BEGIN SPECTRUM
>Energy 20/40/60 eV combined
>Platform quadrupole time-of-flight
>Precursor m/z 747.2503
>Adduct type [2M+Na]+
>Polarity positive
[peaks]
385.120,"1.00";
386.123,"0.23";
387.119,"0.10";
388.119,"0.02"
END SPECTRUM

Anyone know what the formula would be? C18H22N2O4S.
